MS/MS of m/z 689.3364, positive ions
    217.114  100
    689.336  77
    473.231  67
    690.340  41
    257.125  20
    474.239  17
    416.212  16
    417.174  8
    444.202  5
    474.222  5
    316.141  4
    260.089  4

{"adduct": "[2M+H]+", "formula": "C18H21FN4O2", "rdbe": "10", "groups": "amide, alcohol, secondary amine, benzene ring, imidazole, aryl fluoride", "smiles": "CC1(C)CN(C(=O)C2(O)CNC2)C1c1nccn1-c1cccc(F)c1", "instrument": "Bruker timsTOF Pro 2", "collision_energy": "40 eV", "ccs": "258.6"}
